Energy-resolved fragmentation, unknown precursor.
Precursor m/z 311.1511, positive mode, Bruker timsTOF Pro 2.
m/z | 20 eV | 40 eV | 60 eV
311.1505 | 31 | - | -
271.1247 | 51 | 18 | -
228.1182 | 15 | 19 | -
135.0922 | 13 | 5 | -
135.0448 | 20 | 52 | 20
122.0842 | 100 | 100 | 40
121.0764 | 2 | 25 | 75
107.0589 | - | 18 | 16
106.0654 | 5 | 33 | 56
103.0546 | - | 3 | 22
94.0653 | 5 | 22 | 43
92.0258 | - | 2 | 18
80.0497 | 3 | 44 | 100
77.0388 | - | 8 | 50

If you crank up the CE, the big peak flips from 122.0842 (C7H10N2+) to 80.0497 (C5H6N+).
{"adduct": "[M+H]+", "fragments": "135.0922 C8H11N2+, 122.0842 C7H10N2+, 121.0764 C7H9N2+, 107.0589 C6H7N2+, 106.0654 C7H8N+, 94.0653 C6H8N+, 80.0497 C5H6N+, 77.0388 C6H5+", "formula": "C17H18N4O2", "smiles": "COc1ccc(-c2nc(CNC(C)c3ccncc3)no2)cc1"}
